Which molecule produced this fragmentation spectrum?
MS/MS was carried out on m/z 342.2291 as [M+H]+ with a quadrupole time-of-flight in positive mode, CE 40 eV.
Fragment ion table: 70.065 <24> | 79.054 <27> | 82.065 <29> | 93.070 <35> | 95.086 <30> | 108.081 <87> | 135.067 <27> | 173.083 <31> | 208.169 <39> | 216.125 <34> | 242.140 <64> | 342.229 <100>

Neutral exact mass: 341.2216. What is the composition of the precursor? C19H28N5O+. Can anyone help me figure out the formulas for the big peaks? 242.140 C13H16N5+; 208.169 C13H22NO+; 108.081 C7H10N+. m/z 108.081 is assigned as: C7H10N+. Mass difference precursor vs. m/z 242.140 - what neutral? C6H12O. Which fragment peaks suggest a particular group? 70.065 = pyrrolinium (proline/pyrrolidine immonium). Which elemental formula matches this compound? C19H27N5O. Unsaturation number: 9. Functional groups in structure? tertiary amine, aniline nitrogen, pyrrolidine, imidazole. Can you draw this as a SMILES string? c1cn2nc(NC3CCN(CC4CCC5(CCCC5)O4)C3)ccc2n1.
